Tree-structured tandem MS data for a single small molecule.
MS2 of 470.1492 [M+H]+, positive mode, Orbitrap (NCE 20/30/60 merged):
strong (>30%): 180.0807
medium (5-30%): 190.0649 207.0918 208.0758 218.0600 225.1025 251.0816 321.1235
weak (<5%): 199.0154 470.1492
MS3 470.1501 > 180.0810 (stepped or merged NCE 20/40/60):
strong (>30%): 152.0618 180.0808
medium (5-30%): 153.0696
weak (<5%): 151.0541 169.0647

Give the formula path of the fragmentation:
C22H21F5N3O3+ -(C9H11F5N2O3)-> C13H10N+
1. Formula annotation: C22H20F5N3O3
2. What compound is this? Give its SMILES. CC(C)(C(=O)NCC(F)(F)C(F)(F)F)C(=O)NC1C(=O)Nc2ccccc2-c2ccccc21
